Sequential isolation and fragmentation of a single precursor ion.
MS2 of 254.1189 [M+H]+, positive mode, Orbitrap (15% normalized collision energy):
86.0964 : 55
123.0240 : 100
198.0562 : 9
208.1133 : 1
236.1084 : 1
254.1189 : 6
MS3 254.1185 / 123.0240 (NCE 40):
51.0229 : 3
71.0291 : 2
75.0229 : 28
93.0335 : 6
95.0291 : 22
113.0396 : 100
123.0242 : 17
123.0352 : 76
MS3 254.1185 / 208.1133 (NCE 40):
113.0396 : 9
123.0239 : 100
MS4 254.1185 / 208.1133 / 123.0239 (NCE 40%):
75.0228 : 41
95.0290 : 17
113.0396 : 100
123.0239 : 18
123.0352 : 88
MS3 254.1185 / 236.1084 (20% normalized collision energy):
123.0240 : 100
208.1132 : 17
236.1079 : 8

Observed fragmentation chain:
C13H17FNO3+, minus C6H13NO2 gives C7H4FO+
C13H17FNO3+, minus CH2O2 gives C12H15FNO+, minus C5H11N gives C7H4FO+
C13H17FNO3+, minus H2O gives C13H15FNO2+
What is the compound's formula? C13H16FNO3
Propose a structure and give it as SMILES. OC(=O)CN(C(=O)c1ccc(F)cc1)C(C)CC
